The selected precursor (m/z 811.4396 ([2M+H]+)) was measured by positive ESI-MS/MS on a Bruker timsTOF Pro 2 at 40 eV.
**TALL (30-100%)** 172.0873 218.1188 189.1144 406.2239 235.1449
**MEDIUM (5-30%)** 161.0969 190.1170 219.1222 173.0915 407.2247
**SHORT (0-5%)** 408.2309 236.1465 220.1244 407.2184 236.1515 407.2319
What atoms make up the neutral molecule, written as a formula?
C23H27N5O2
Putative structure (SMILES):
CC(NC(=O)CNC(=O)c1ccc(C(C)(C)C)cc1)c1ccc(-n2cncn2)cc1
